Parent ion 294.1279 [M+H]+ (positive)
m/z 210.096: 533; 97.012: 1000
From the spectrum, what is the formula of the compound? C14H19N3O2S
Annotated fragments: 210.096 C11H16NOS+; 97.012 C5H5S+
What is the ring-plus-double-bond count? 7
Compound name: [(3-methyl-1,2,4-oxadiazol-5-yl)(oxan-4-yl)methyl][(thiophen-3-yl)methyl]amine
Putative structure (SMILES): Cc1noc(C(NCc2ccsc2)C2CCOCC2)n1
Instrument: Bruker timsTOF Pro 2
Collision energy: 20/40/60 eV combined
CCS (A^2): 165.0
